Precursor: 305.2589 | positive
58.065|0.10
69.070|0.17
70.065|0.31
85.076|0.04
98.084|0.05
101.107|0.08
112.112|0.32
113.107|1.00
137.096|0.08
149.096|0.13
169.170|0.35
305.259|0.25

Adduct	[M+H]+
Neutral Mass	304.2515
Formula	C19H32N2O
Fragments	169.170 C10H21N2+; 113.107 C6H13N2+; 112.112 C7H14N+
Rdbe	5
Smiles	Cc1ccc(C)c(OCCCCCN2CCN(C)CC2)c1C
Instrument	Orbitrap ID-X
Collision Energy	NCE 45%
